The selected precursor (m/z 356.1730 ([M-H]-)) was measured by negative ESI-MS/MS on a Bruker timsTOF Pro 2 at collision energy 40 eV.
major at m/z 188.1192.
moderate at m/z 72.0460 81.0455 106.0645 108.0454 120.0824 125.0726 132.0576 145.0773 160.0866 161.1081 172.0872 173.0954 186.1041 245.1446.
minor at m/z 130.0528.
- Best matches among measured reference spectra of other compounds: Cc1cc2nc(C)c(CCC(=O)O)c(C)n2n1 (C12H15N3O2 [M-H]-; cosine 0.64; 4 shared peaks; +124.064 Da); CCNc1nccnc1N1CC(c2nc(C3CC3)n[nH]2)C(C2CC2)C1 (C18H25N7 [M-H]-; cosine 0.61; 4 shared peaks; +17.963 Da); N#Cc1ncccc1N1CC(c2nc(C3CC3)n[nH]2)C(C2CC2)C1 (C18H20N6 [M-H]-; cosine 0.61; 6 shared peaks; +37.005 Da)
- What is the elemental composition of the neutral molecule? C18H23N5O3
- Candidate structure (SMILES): CN1C(=O)CCC(CNC(=O)c2conc2C2CC2)C1c1cnn(C)c1
